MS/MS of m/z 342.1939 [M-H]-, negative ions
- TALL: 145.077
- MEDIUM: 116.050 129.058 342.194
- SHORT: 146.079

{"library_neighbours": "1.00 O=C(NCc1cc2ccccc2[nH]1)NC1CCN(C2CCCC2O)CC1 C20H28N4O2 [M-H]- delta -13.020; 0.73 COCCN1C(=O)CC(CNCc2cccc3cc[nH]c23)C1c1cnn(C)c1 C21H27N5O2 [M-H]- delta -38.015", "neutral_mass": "343.2008", "formula": "C18H25N5O2", "fragments": "145.077 C9H9N2-; 129.058 C9H7N-; 116.050 C8H6N-", "smiles": "CNC(=O)CN1CCC(NC(=O)NCc2cc3ccccc3[nH]2)CC1", "instrument": "Bruker timsTOF Pro 2", "collision_energy": "20/40/60 eV combined", "ccs": "201.9"}
